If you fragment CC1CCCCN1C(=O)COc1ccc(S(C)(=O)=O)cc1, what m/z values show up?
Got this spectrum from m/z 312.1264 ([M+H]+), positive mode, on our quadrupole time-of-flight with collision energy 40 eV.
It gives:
> 30 %: 84.082 [C5H10N+], 126.091 [C7H12NO+] | 5–30 %: 91.055 [C7H7+], 97.089 [C6H11N+], 98.097 [C6H12N+], 106.042 [C7H6O+], 107.050 [C7H7O+], 112.075 [C6H10NO+], 112.113 [C7H14N+], 141.116 [C8H15NO+], 155.016 [C7H7O2S+], 183.022, 185.026 [C8H9O3S+] | ≤ 5 %: 124.113 [C8H14N+]
